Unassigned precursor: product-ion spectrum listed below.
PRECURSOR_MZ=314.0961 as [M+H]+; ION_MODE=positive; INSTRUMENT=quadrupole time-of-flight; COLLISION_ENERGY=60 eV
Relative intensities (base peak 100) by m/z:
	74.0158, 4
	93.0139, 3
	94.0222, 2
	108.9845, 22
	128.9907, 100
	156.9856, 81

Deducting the [M+H]+ adduct from the precursor gives 314.0961 - 1.0073 = 313.0888 Da.
51 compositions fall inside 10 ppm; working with C15H17ClFNO3 (+2.3 ppm; RDBE 7).
Fragment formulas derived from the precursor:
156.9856 C7H3ClFO+, loss of C8H15NO2
128.9907 C6H3ClF+, loss of C9H15NO3
Possible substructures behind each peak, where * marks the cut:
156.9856 *C(=O)c1ccc(Cl)cc1F
128.9907 *c1ccc(Cl)cc1F
Taken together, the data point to O=C(O)CCC1CCCCN1C(=O)c1ccc(Cl)cc1F (C15H17ClFNO3).
